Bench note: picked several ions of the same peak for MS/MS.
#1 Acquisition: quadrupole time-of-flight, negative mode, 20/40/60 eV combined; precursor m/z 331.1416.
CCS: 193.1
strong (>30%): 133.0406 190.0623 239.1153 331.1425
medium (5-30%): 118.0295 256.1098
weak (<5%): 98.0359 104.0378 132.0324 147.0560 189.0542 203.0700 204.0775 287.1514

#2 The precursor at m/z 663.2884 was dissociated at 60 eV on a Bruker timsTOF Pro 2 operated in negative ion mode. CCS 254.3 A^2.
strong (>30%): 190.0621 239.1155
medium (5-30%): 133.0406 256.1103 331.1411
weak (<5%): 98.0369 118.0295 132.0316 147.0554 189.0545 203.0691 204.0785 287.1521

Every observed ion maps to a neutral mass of 332.1489 from 331.1416 as [M-H]-; 332.1478 from 663.2884 as [2M-H]-.
1. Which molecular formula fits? C16H20N4O4
2. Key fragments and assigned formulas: from the [M-H]- precursor, 287.1514 C15H19N4O2-; 256.1098 C14H14N3O2-; 239.1153 C10H15N4O3-; 190.0623 C9H8N3O2-; 133.0406 C7H5N2O-
3. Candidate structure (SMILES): COC(=O)N1CCC(NCc2nc(-c3cccc(O)c3)no2)CC1
